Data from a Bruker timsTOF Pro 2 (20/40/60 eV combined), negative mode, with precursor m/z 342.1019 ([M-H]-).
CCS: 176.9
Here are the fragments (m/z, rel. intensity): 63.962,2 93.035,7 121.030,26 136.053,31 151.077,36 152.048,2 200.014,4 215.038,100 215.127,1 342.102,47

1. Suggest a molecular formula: C15H21NO6S
2. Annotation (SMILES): COc1cc(C)c(S(=O)(=O)N2CCCCC2C(=O)O)cc1OC
3. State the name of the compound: 1-(4,5-dimethoxy-2-methylbenzenesulfonyl)piperidine-2-carboxylic acid
